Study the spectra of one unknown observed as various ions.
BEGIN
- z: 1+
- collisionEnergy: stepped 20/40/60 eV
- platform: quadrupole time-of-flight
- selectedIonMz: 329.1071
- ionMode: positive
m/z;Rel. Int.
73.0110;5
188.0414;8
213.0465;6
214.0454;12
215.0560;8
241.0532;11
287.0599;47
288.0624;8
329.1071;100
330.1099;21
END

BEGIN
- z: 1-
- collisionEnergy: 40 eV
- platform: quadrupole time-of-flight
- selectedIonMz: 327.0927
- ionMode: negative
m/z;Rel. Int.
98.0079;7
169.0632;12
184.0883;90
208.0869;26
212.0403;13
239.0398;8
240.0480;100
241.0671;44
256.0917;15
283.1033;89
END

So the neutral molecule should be 328.0998 from 329.1071 as [M+H]+; 328.1000 from 327.0927 as [M-H]-.
{"formula": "C16H16N4O2S", "fragments": "from the [M-H]- precursor, 283.1033 C15H15N4S-, 239.0398 C12H7N4S-, 184.0883 C11H10N3-, 98.0079 C4H4NS-", "smiles": "n1cc2c(C(=O)O)cc(C=Cc3ncc(C)s3)nc2n1C(C)C"}
